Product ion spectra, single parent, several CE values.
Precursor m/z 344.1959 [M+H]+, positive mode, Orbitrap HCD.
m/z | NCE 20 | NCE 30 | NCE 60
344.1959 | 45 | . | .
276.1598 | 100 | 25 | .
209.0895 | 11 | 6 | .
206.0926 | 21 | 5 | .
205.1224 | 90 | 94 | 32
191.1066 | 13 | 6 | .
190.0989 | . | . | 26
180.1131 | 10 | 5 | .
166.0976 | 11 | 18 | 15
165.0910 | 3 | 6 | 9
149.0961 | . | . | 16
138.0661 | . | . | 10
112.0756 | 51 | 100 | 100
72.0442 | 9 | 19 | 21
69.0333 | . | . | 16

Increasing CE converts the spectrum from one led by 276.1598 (C16H22NO3+) to one led by 112.0756 (C6H10NO+).
1. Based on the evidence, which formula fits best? C19H25N3O3
2. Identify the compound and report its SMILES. Cc1c(C)c2c(c(C)c1O)CCC(C)(C(=O)NCCn1cccn1)O2
